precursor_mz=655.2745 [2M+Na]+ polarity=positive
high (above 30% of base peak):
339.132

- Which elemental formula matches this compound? C17H20N2O4
- Ring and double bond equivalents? 9
- Instrument: Bruker timsTOF Pro 2
- Energy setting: 20 eV
- CCS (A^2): 256.5
